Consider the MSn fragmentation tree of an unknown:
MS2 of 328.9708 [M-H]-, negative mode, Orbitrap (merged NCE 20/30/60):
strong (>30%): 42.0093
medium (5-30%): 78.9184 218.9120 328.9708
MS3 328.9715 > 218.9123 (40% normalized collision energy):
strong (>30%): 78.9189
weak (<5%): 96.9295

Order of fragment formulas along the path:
C10H10BrN4O2S- -(C4H6N4)-> C6H4BrO2S-
{"formula": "C10H11BrN4O2S", "smiles": "CC(c1nnnn1C)S(=O)(=O)c1ccc(Br)cc1"}
